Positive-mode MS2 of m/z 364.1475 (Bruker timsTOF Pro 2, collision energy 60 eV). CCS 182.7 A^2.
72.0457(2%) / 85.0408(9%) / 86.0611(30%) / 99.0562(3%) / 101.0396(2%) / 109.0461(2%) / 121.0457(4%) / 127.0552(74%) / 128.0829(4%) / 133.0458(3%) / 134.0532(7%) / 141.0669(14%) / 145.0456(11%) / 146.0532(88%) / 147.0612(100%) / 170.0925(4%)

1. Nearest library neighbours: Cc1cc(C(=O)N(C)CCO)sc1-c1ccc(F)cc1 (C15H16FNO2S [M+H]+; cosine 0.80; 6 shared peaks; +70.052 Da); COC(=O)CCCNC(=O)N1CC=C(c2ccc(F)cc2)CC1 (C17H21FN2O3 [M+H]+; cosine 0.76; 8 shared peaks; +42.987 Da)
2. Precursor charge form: [M+H]+
3. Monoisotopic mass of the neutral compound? 363.1394
4. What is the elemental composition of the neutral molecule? C18H19F2N3O3
5. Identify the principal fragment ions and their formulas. 170.0925 C7H12N3O2+, 128.0829 C5H10N3O+, 127.0552 C7H8FO+, 86.0611 C4H8NO+, 85.0408 C3H5N2O+
6. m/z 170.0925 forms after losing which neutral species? C11H8F2O
7. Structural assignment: Cc1nnc(C2CN(C(=O)C3CC(F)(c4cccc(F)c4)C3)CCO2)o1
